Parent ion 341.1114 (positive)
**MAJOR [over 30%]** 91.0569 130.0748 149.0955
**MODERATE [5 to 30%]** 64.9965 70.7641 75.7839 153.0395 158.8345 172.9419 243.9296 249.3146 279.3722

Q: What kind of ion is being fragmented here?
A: [M+H]+
Q: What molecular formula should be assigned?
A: C16H15F3N2O3
Q: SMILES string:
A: O=C(NCc1ccccc1CO)c1cccc(OCC(F)(F)F)n1
Q: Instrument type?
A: Bruker timsTOF Pro 2
Q: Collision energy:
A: 60 eV
Q: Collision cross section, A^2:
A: 249.2
